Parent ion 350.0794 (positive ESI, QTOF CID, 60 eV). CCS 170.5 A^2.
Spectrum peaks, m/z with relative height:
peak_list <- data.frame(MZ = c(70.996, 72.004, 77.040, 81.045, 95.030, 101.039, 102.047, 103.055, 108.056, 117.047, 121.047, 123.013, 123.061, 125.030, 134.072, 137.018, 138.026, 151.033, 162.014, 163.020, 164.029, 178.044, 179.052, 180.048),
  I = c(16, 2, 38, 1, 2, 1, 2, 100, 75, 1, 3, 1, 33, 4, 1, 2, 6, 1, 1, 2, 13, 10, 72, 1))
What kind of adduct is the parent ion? [M+H]+. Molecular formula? C16H16FN3OS2. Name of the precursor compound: 4-{[1-(2-fluorophenyl)ethanesulfinyl]methyl}-2-(1-methyl-1H-pyrazol-4-yl)-1,3-thiazole. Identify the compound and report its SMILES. CC(c1ccccc1F)S(=O)Cc1csc(-c2cnn(C)c2)n1.
